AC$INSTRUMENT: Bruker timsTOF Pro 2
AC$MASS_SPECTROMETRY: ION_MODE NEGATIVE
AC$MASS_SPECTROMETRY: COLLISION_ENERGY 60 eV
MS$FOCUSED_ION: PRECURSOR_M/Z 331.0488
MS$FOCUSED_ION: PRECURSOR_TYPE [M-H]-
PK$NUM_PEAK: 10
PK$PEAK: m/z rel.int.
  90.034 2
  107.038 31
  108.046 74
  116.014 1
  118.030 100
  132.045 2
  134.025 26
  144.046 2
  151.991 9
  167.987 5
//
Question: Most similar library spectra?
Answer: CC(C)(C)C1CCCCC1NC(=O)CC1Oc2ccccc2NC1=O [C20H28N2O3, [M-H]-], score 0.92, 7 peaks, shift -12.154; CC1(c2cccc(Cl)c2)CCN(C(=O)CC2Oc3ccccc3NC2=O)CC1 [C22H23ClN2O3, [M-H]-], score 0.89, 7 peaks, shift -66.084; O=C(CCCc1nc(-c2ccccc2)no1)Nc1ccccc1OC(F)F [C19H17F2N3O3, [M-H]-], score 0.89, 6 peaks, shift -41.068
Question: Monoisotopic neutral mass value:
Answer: 332.0564
Question: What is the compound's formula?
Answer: C16H13ClN2O4
Question: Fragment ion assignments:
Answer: 167.987 C7H3ClNO2-, 151.991 C7H3ClNO-, 134.025 C7H4NO2-, 118.030 C7H4NO-, 108.046 C6H6NO-
Question: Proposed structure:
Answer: O=C(CC1Oc2ccccc2NC1=O)Nc1ccc(O)c(Cl)c1
